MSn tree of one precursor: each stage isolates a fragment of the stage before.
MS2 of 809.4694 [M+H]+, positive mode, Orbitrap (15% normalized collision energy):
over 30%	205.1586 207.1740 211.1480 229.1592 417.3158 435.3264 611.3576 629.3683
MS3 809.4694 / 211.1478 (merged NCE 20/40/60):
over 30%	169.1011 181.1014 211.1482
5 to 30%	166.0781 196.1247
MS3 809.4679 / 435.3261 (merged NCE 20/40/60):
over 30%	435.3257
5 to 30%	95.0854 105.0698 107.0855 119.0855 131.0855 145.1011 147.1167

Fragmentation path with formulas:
C43H69O14+, minus C27H50O14 gives C16H19+
C43H69O14+, minus C13H26O12 gives C30H43O2+
Q: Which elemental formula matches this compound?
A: C43H68O14
Q: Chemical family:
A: Lipids and lipid-like molecules > Prenol lipids > Terpene glycosides
Q: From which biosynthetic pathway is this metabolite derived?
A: Terpenoids; Triterpenoids; Oleanane triterpenoids
Q: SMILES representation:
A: O=C(O)C1OC(OC2CCC3(C)C(CCC4(C)C3CC=C3C5CC(C)(C)C(OC(=O)C(C)CC)C(O)C5(COC(C)=O)C(O)CC34C)C2(C)CO)C(O)C(O)C1O
Q: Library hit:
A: Gymnemic acid II
Q: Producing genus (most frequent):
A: Gymnema
